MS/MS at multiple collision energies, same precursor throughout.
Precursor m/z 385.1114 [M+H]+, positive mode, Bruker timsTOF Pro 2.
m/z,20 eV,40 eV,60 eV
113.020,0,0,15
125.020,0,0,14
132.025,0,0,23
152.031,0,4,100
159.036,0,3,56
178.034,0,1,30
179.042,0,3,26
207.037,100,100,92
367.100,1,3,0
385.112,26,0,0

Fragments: 207.037 C10H5F2N2O+; 179.042 C9H5F2N2+; 178.034 C9H4F2N2+; 159.036 C9H4FN2+; 113.020 C6H3F2+
Formula: C19H14F2N4O3
Smiles: CC1Oc2ccc(NC(=O)c3ccn(-c4ccc(F)cc4F)n3)cc2NC1=O
Name: 1-(2,4-difluorophenyl)-N-(2-methyl-3-oxo-3,4-dihydro-2H-1,4-benzoxazin-6-yl)-1H-pyrazole-3-carboxamide
